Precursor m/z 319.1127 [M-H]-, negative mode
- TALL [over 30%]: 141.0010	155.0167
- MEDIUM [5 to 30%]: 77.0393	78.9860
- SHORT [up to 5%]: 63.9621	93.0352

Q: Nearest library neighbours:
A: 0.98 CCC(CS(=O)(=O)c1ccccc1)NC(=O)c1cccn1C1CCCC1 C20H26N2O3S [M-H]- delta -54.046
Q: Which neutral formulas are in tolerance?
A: C14H14F2N6O (+0.8 ppm), C16H20N2O3S (+1.6 ppm), C13H18F2N2O5 (+5.0 ppm), C9H20F3N4O3P (-7.9 ppm), C14H19F3N2OS (+9.2 ppm); 55 CHNOPSFCl formulas within 10 ppm
Q: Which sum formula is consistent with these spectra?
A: C16H20N2O3S
Q: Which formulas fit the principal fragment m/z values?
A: 155.0167 C7H7O2S-; 141.0010 C6H5O2S-; 93.0352 C6H5O-; 78.9860 CH3O2S-; 77.0393 C6H5-; 63.9621 O2S-
Q: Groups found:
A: amide; sulfone; benzene ring
Q: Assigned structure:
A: CCC(CS(=O)(=O)c1ccccc1)NC(=O)c1cccn1C
Q: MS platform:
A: Bruker timsTOF Pro 2
Q: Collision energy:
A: stepped 20/40/60 eV
Q: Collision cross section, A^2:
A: 170.2
